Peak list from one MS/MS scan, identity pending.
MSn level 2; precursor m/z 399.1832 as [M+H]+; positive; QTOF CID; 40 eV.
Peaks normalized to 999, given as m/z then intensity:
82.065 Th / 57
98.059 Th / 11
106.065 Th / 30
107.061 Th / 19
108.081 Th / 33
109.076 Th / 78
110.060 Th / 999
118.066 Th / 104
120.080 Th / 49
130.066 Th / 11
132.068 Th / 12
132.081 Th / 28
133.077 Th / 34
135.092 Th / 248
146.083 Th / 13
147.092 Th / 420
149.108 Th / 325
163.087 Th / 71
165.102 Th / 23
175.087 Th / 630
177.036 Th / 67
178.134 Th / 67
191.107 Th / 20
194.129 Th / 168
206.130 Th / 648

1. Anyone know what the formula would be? C21H23FN4O3
2. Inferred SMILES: Cc1ccc(F)c2oc(C(=O)NCC3CC(=O)N(C)C3c3cnn(C)c3C)cc12
